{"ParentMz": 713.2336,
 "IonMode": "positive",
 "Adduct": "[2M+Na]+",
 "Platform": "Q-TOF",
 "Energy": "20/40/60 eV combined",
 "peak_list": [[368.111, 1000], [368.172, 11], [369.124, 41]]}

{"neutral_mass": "345.1210", "formula": "C16H21F2NO3S"}
